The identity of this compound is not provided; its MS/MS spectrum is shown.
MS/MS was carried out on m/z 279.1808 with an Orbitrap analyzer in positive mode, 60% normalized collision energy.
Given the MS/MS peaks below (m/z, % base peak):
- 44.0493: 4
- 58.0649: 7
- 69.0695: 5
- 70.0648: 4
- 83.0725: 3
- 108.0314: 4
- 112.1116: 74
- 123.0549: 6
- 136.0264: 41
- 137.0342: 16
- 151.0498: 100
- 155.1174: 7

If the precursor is [M+H]+, then M = 279.1808 - 1.0073 = 278.1735 Da.
Q: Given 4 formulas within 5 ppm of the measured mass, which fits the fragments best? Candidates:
C9H23ClN8 +0.4 ppm, 36%
C14H30OS2 -1.0 ppm, 2%
C13H26O6 +2.1 ppm, 2%
C14H22N4O2 -2.7 ppm, 100%
The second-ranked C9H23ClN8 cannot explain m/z 108.0314, whereas C14H22N4O2 assigns it as C5H4N2O+.
C14H22N4O2 accounts for the largest share of fragment intensity and is selected (-2.7 ppm, RDBE 6).
Fragment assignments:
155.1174 C8H15N2O+, loss of C6H8N2O
151.0498 C7H7N2O2+, loss of C7H16N2
137.0342 C6H5N2O2+, loss of C8H18N2
136.0264 C6H4N2O2+, loss of C8H19N2
112.1116 C7H14N+, loss of C7H9N3O2
Each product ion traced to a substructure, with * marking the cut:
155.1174 *C(=O)NCC1CCN(C)CC1
151.0498 *C(=O)Nc1ccc(OC)nc1
137.0342 *Oc1ccc(NC(*)=O)cn1
136.0264 *Oc1ccc(NC(*)=O)cn1
Correct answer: COc1ccc(NC(=O)NCC2CCN(C)CC2)cn1 with formula C14H22N4O2
